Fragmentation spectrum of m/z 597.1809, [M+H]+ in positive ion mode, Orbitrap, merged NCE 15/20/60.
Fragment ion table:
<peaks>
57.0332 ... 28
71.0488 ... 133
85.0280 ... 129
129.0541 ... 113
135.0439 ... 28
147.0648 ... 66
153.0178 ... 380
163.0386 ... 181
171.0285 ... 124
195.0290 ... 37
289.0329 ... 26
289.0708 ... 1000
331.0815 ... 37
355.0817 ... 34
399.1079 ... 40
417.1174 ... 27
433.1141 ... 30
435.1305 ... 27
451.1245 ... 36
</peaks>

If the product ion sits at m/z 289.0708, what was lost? C12H20O9. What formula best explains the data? C27H32O15. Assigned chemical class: Phenylpropanoids and polyketides > Flavonoids. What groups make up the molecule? ketone, phenol, alcohol, glycoside, benzene ring. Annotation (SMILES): CC1OC(OC2C(Oc3cc(O)c4c(c3)OC(c3ccc(O)c(O)c3)CC4=O)OC(CO)C(O)C2O)C(O)C(O)C1O. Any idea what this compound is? Neoeriocitrin.
